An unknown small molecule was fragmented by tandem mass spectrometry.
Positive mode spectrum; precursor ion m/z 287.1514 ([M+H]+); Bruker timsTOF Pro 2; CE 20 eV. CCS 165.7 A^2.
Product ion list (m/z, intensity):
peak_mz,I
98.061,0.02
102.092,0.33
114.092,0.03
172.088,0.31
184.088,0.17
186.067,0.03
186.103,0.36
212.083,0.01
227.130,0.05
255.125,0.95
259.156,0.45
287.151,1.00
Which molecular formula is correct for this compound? C15H18N4O2. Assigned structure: COCCN1CCN(c2cnc3ccccc3n2)CC1=O. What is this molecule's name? 1-(2-methoxyethyl)-4-(quinoxalin-2-yl)piperazin-2-one.
